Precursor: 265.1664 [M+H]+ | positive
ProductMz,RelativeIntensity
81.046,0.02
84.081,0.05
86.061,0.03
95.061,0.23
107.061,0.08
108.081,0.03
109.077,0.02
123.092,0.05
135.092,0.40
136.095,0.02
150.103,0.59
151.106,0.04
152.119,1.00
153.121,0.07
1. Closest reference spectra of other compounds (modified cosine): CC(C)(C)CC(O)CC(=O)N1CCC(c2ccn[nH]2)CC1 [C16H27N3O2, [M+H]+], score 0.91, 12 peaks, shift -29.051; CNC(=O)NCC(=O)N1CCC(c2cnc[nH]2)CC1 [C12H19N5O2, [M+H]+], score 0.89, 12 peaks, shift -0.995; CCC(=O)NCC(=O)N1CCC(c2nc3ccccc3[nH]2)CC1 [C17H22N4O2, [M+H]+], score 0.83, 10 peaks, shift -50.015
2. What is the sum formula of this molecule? C13H20N4O2
3. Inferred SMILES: CC(=O)NC(C)C(=O)N1CCC(c2c[nH]cn2)CC1
4. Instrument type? Bruker timsTOF Pro 2
5. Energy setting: 40 eV
6. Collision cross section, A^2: 160.4
